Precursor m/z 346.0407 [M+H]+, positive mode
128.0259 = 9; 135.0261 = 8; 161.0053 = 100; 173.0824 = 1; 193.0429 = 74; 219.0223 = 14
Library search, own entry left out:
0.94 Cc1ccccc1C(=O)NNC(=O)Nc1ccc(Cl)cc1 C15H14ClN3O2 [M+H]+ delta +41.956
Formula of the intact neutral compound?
C16H12ClN3O2S
Fragment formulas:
219.0223 C10H7N2O2S+, 193.0429 C9H9N2OS+, 161.0053 C9H5OS+, 135.0261 C8H7S+, 128.0259 C6H7ClN+
What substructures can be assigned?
amide, urea, benzene ring, thiophene, aryl chloride
Annotated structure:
O=C(NNC(=O)c1csc2ccccc12)Nc1cccc(Cl)c1
Instrument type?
Orbitrap ID-X
Collision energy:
20% (normalized)
